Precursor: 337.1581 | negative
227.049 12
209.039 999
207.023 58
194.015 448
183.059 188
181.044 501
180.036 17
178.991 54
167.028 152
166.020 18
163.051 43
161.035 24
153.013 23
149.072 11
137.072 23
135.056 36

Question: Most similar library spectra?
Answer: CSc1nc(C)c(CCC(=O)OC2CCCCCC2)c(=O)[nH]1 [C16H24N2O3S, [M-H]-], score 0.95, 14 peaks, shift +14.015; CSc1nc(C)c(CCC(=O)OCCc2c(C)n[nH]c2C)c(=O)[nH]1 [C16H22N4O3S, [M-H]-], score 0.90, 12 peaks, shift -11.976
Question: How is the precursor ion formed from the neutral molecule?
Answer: [M-H]-
Question: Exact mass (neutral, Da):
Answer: 338.1664
Question: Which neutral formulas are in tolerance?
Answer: C16H28ClFO4 (-1.9 ppm), C17H26N2O3S (-3.1 ppm), C7H22ClF3N10 (-4.7 ppm), C12H24ClFN6O2 (+6.1 ppm); 45 CHNOPSFCl formulas within 10 ppm
Question: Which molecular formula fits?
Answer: C17H26N2O3S
Question: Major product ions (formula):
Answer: 209.039 C9H9N2O2S-, 207.023 C9H7N2O2S-, 194.015 C8H6N2O2S-, 183.059 C8H11N2OS-, 181.044 C8H9N2OS-, 167.028 C7H7N2OS-, 163.051 C8H7N2O2-, 135.056 C7H7N2O-
Question: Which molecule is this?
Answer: cyclooctyl 3-[4-methyl-2-(methylsulfanyl)-6-oxo-1,6-dihydropyrimidin-5-yl]propanoate
Question: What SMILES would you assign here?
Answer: CSc1nc(C)c(CCC(=O)OC2CCCCCCC2)c(=O)[nH]1
Question: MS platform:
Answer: Bruker timsTOF Pro 2
Question: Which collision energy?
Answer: 40 eV
Question: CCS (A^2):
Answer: 180.7
